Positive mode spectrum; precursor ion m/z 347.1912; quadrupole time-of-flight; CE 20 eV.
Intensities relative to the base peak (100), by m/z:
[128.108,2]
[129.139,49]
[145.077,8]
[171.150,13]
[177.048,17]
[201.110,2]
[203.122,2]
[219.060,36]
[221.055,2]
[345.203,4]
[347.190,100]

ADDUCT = [M+H]+
FORMULA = C18H26N4OS
GROUPS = amide, tertiary amine, thioether, benzene ring, imidazole
SMILES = CCN1CCCN(C(=O)CSC(C)c2nc3ccccc3[nH]2)CC1
